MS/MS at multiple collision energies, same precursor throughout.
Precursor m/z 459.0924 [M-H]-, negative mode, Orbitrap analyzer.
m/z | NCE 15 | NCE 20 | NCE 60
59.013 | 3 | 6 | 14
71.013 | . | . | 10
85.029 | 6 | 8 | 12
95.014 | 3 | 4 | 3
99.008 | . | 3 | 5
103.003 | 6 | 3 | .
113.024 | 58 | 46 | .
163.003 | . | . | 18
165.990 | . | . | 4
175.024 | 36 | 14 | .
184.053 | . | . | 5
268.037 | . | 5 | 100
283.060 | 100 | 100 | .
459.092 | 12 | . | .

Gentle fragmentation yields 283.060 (C16H11O5-) as the main ion, while stronger fragmentation makes 268.037 (C15H8O5-) the main ion.
- Top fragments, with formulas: 283.060 C16H11O5-; 268.037 C15H8O5-; 175.024 C6H7O6-; 113.024 C5H5O3-; 85.029 C4H5O2-; 71.013 C3H3O2-; 59.013 C2H3O2-
- Give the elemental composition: C22H20O11
- Classification: Flavonoids / Flavonoid glycosides
- Best-matching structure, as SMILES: COc1c(OC2OC(C(=O)O)C(O)C(O)C2O)cc(O)c2c(=O)cc(-c3ccccc3)oc12
- Name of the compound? Wogonoside
